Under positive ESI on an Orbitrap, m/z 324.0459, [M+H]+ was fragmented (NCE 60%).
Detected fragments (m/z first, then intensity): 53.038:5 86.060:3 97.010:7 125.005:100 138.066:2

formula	C15H14ClNO3S
smiles	Cc1ccsc1C(=O)OCC(=O)NCc1cccc(Cl)c1
